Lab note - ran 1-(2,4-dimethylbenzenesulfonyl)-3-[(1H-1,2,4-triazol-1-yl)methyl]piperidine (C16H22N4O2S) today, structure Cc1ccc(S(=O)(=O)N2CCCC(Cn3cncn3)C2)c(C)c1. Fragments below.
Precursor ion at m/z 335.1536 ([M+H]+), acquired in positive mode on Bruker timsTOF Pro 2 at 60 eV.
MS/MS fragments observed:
105.070	100
103.055	28
96.081	7
82.065	7
79.054	38
77.038	39
